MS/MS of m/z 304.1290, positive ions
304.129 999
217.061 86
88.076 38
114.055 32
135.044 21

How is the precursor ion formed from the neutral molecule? [M+H]+
Q: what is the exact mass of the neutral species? 303.1219
Formula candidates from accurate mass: C15H17N3O4 (-0.6 ppm), C10H17F4N3O3 (+3.7 ppm), C9H23Cl2N5O2 (-3.8 ppm), C16H18FN3S (+3.9 ppm), C12H18FN3O5 (-4.4 ppm); 15 CHNOPSFCl formulas within 5 ppm
Neutral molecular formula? C15H17N3O4
Composition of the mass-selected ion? C15H18N3O4+
What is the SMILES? COc1ccc(-c2nnc(CC(=O)N3CCOCC3)o2)cc1
Any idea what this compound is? 2-[5-(4-METHOXYPHENYL)-1,3,4-OXADIAZOL-2-YL]-1-(MORPHOLIN-4-YL)ETHAN-1-ONE
Instrument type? Orbitrap ID-X
Energy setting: NCE 20%
